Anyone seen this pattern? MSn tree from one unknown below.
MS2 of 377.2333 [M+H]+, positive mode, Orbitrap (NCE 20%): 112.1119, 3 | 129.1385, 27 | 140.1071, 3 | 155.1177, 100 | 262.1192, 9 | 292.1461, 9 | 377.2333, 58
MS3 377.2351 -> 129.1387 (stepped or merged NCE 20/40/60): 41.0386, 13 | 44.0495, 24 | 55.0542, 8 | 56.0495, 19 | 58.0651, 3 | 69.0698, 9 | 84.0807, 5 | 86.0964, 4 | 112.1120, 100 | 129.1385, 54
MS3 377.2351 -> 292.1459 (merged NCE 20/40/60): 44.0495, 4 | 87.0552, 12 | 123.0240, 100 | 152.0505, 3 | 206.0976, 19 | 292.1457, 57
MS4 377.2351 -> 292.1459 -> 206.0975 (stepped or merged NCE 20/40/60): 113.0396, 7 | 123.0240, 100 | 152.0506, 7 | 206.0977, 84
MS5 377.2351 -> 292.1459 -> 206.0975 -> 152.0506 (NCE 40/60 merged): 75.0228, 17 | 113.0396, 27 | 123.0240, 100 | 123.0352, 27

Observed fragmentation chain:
C20H30FN4O2+ -(C13H13FN2O2)-> C7H17N2+
C20H30FN4O2+ -(C5H11N)-> C15H19FN3O2+ -(C3H6N2O)-> C12H13FNO+ -(C4H6)-> C8H7FNO+
Question: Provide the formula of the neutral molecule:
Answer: C20H29FN4O2
Question: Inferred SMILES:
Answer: O=C(NCCN1CCCCC1)NC1CCN(C(=O)c2ccccc2F)CC1
